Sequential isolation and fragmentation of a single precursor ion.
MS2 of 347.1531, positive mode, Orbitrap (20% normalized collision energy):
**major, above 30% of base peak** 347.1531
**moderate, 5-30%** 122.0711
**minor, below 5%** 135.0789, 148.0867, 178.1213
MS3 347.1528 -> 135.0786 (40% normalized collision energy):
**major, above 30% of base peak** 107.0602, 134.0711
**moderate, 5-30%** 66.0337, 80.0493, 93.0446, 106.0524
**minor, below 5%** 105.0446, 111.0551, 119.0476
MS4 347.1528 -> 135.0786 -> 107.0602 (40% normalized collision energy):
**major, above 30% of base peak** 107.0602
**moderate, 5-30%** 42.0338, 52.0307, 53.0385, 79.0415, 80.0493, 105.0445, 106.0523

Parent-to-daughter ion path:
C17H23N4O2S+ -(C10H14NO2S)-> C7H9N3+ -(CH2N)-> C6H7N2+
{"adduct": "[M+H]+", "formula": "C17H22N4O2S", "smiles": "Cc1ccc(N2CC(N(C)S(=O)(=O)CCc3ccccc3)C2)nn1"}
